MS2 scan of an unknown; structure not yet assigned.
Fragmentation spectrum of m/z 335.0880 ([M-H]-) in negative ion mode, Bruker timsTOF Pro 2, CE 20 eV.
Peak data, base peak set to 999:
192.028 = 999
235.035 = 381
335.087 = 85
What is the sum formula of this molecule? C16H17FN2O3S. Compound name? methyl 3-({2-[(4-fluorophenyl)methyl]-1,3-thiazol-5-yl}formamido)butanoate. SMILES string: c1cc(F)ccc1Cc1ncc(C(=O)NC(C)CC(=O)OC)s1.
